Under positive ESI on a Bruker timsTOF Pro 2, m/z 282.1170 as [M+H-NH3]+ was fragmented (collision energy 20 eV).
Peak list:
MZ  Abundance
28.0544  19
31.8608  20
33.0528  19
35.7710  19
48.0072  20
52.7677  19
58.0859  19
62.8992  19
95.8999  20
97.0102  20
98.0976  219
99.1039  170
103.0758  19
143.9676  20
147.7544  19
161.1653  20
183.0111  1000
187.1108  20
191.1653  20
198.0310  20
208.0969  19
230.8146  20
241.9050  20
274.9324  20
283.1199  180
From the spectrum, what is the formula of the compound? C14H22N2O3S. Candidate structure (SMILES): CCC(N)(CC)CNS(=O)(=O)c1ccc2c(c1)CCO2. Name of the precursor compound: N-(2-amino-2-ethylbutyl)-2,3-dihydro-1-benzofuran-5-sulfonamide.
